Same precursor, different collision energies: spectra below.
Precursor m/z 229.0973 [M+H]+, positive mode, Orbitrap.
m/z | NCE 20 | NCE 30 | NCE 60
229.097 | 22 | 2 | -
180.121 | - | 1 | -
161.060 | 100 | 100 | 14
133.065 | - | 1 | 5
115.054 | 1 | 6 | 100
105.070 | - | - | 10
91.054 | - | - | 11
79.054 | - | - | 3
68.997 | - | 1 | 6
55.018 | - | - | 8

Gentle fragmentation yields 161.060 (C10H9O2+) as the main ion, while stronger fragmentation makes 115.054 (C9H7+) the main ion.
Question: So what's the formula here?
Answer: C13H12N2O2
Question: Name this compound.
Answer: ozagrel
Question: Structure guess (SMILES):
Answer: O=C(O)C=Cc1ccc(Cn2ccnc2)cc1
